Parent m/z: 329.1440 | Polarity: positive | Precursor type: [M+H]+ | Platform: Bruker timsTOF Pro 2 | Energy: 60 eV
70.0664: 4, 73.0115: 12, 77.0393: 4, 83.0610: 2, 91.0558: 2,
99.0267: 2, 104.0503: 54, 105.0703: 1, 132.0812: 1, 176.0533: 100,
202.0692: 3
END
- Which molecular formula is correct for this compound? C17H20N4OS
- Propose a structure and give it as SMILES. Cc1nc(-c2ccccc2)sc1C(C)N(C)Cc1nc(C)no1
